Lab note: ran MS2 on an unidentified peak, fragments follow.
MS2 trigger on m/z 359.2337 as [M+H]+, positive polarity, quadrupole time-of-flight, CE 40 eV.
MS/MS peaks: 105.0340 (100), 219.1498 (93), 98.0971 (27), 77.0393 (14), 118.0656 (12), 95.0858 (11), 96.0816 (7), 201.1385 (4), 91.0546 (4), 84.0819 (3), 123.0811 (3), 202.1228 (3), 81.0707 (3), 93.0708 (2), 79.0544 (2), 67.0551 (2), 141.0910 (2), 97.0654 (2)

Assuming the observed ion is [M+H]+, M is 359.2337 - 1.0073 = 358.2264 Da.
Of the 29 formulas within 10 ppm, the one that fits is C21H30N2O3 (+2.2 ppm, RDBE 8).
Sub-formulas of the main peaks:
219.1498 C13H19N2O+, loss of C8H12O2
118.0656 C8H8N+, loss of C13H23NO3
105.0340 C7H5O+, loss of C14H26N2O2; benzoyl
98.0971 C6H12N+, loss of C15H19NO3
96.0816 C6H10N+, loss of C15H21NO3
95.0858 C7H11+, loss of C14H20N2O3
77.0393 C6H5+, loss of C15H26N2O3; phenyl
Likely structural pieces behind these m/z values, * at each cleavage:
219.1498 *N1CCCC(CNC(=O)c2ccccc2)C1
105.0340 *C(=O)c1ccccc1
98.0971 *CC1CCCN(*)C1
96.0816 *CC1CCCN(*)C1
ID: c1cccc(C(=O)NCC2CCCN(C(=O)CCC3CCOCC3)C2)c1  FORMULA: C21H30N2O3
